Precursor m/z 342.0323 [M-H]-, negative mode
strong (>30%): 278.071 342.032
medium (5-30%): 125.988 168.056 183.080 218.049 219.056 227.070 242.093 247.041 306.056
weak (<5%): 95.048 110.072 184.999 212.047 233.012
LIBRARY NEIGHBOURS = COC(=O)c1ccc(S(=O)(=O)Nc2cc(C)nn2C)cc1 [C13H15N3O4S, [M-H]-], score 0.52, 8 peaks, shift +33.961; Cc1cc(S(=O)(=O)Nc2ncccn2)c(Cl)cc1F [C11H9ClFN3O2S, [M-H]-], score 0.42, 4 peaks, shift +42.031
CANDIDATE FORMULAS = C13H14ClN3O4S (+0.6 ppm), C9H17Cl2F2NO6 (-1.5 ppm), C14H12F2NO5P (-7.4 ppm), C10H18ClN3O4S2 (-9.2 ppm); 113 CHNOPSFCl formulas within 10 ppm
FORMULA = C13H14ClN3O4S
PRECURSOR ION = C13H13ClN3O4S-
FRAGMENTS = 306.056 C13H12N3O4S-; 110.072 C5H8N3-
SMILES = COC(=O)c1ccc(S(=O)(=O)Nc2cc(C)nn2C)c(Cl)c1
INSTRUMENT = Bruker timsTOF Pro 2
COLLISION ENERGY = 20/40/60 eV combined
CCS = 176.6
